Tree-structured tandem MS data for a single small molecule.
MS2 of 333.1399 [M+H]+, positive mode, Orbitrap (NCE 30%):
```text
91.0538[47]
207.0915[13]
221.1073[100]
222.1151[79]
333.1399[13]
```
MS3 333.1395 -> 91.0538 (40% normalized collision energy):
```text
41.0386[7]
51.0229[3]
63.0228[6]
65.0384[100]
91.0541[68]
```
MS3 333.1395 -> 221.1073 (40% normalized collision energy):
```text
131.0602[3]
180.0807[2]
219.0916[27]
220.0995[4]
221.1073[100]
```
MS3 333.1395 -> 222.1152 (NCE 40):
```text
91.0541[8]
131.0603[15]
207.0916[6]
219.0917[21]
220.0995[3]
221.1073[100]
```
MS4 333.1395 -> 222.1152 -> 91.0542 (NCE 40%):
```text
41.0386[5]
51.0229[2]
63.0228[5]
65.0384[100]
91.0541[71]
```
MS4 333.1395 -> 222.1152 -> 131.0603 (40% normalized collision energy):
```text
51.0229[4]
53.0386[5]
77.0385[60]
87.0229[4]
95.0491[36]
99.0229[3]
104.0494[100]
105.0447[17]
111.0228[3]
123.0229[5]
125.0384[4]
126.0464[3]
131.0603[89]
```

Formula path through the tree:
C21H18FN2O+ -(C14H11FN2O)-> C7H7+
C21H18FN2O+ -(C6H5FO)-> C15H13N2+
C21H18FN2O+ -(C6H4FO)-> C15H14N2+ -(C8H7N2)-> C7H7+
C21H18FN2O+ -(C6H4FO)-> C15H14N2+ -(C7H7)-> C8H7N2+
1. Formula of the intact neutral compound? C21H17FN2O
2. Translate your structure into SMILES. Fc1ccc(OCc2nc3ccccc3n2Cc2ccccc2)cc1
